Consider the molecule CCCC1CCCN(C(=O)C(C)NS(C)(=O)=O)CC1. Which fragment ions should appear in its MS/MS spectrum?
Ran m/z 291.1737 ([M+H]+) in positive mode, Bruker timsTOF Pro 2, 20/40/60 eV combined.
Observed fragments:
strong (>30%): 122.028 [C3H8NO2S+] 142.160 [C9H20N+] 170.155 [C10H20NO+] 248.132 [C11H22NO3S+] 291.174 [C13H27N2O3S+]
medium (5-30%): 213.197 [C12H25N2O+]
weak (<5%): 140.144 [C9H18N+] 168.139 [C10H18NO+]
CCS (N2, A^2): 245.9
